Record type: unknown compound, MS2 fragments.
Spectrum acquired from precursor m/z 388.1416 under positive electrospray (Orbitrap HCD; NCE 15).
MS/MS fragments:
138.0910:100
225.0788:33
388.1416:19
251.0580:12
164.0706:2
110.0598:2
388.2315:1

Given [M+H]+, one obtains M = 388.1416 - 1.0073 = 387.1343 Da.
formula_candidates=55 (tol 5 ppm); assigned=C20H22ClN3O3; error=-1.7 ppm; rdbe=11
Here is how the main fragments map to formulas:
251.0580 C12H12ClN2O2+, loss of C8H11NO
225.0788 C11H14ClN2O+, loss of C9H9NO2
138.0910 C8H12NO+, loss of C12H11ClN2O2
Which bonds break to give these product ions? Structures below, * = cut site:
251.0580 *C(=O)NCC1CC(=O)N(c2ccc(Cl)cc2)C1
225.0788 *NCC1CC(=O)N(c2ccc(Cl)cc2)C1
138.0910 *Nc1ccccc1OCC
Verdict: CCOc1ccccc1NC(=O)NCC1CC(=O)N(c2ccc(Cl)cc2)C1 (formula C20H22ClN3O3).
